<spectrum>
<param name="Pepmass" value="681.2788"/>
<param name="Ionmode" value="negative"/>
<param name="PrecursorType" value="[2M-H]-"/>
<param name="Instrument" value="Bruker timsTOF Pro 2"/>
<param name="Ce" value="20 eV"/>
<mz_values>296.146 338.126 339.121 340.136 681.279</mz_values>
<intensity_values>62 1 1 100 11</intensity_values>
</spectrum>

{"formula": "C20H20FNO3", "smiles": "O=C(O)Cc1cccc(C(=O)NC2(Cc3cccc(F)c3)CCC2)c1", "name": "2-[3-({1-[(3-fluorophenyl)methyl]cyclobutyl}carbamoyl)phenyl]acetic acid"}
